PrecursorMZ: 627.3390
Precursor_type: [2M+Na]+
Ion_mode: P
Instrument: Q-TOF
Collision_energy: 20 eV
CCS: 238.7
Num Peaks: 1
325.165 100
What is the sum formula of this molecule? C16H22N4O2
Double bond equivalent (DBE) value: 8
